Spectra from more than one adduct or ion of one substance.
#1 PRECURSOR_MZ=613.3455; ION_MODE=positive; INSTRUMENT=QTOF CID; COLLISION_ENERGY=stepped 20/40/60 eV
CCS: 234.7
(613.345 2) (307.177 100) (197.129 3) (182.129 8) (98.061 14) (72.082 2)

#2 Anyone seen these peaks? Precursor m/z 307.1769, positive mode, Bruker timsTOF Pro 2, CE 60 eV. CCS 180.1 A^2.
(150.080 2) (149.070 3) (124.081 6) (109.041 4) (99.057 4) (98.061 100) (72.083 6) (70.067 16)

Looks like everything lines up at 306.1691 from 613.3455 as [2M+H]+; 306.1696 from 307.1769 as [M+H]+ neutral.
{"formula": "C15H22N4O3", "fragments": "from the [M+H]+ precursor, 109.041 C5H5N2O+, 99.057 C4H7N2O+, 98.061 C5H8NO+, 72.083 C4H10N+, 70.067 C4H8N+", "smiles": "C1(C(=O)NC(c2nc(C3CC3)no2)C(C)C)CCCC(=O)N1"}
